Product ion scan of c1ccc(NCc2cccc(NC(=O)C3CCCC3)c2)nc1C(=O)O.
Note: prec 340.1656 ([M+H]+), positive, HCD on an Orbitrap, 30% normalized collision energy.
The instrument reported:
strong (>30%): 202.1225 [C13H16NO+]
medium (5-30%): 244.1080 [C13H14N3O2+] 294.1601 [C18H20N3O+]
weak (<5%): 69.0699 [C5H9+] 106.0650 [C7H8N+] 226.0974 [C13H12N3O+] 322.1548 [C19H20N3O2+]
